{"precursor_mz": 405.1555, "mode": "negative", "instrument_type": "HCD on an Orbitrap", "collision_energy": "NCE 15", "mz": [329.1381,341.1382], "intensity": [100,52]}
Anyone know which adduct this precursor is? [M+HCOO]-. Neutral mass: 360.1573. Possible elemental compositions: C20H24O6 (0.0 ppm), C11H26FN4O6P (-0.3 ppm), C18H26F2O3S (+0.6 ppm), C11H26F2N6OS2 (-1.3 ppm); 39 CHNOPSFCl formulas within 5 ppm. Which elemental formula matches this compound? C20H24O6. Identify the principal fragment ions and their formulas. 341.1382 C20H21O5-; 329.1381 C19H21O5-. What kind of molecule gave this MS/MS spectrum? Phenylpropanoids and polyketides / 2-arylbenzofuran flavonoids. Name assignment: Dihydrodehydrodiconiferyl alcohol. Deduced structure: COc1cc(C2Oc3c(OC)cc(CCCO)cc3C2CO)ccc1O. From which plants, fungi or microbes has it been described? Santalum album, Eucommia ulmoides, Vitex rotundifolia, among others.
